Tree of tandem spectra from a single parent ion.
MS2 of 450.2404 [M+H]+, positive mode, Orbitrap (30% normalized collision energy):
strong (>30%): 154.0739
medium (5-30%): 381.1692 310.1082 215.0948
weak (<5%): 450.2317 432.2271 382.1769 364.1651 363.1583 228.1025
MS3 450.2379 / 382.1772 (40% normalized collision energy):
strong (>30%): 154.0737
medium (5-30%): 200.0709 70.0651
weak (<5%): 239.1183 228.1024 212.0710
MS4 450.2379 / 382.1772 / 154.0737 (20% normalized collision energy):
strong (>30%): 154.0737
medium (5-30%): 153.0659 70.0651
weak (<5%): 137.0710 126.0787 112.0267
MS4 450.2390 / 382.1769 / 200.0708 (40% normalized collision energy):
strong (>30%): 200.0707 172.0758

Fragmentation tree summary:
C26H32N3O4+, minus C5H8 gives C21H24N3O4+, minus C14H14NO2 gives C7H10N2O2+
C26H32N3O4+, minus C5H8 gives C21H24N3O4+, minus C9H14N2O2 gives C12H10NO2+
Composition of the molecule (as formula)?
C26H31N3O4
Chemical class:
Organoheterocyclic compounds > Benzopyrans > 1-benzopyrans
Compound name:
Asperversiamide H
Give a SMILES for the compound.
C=CC(C)(C)C1(CC2NC(=O)C3CCCN3C2=O)C(=O)Nc2cc3c(cc21)C=CC(C)(C)O3
Characteristic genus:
Aspergillus
